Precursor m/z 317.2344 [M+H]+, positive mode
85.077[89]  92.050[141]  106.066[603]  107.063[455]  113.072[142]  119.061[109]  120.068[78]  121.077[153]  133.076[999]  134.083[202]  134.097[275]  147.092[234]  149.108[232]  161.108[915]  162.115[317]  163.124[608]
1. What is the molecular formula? C18H28N4O
2. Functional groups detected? lactam, tertiary amine, pyridine, piperazine, pyrrolidine
3. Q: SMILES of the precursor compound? CC(C)CC1C(=O)NCCN1Cc1ccc(N2CCCC2)nc1
4. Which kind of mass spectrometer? Bruker timsTOF Pro 2
5. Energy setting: 60 eV
6. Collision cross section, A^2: 184.0
